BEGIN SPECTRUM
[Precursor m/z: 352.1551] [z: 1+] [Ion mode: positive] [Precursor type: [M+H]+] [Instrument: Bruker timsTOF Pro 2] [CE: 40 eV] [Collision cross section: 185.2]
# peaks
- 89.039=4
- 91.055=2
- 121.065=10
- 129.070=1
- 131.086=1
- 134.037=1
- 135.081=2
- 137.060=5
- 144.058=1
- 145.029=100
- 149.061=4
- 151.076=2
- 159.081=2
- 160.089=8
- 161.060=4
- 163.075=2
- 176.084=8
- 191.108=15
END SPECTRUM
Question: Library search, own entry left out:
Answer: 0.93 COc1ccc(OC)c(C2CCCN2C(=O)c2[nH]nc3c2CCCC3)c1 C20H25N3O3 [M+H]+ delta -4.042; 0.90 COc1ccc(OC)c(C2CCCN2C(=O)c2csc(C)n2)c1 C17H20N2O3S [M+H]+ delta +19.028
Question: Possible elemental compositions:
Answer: C12H23FN5O4P (+1.9 ppm), C21H21NO4 (+2.2 ppm), C9H21F4N7OS (+3.9 ppm), C8H21ClF3N9O (-9.0 ppm); 58 CHNOPSFCl formulas within 10 ppm
Question: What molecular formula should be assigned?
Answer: C21H21NO4
Question: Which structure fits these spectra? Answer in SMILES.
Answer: COc1ccc(OC)c(C2CCCN2C(=O)c2cc3ccccc3o2)c1
Question: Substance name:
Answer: 1-(1-benzofuran-2-carbonyl)-2-(2,5-dimethoxyphenyl)pyrrolidine
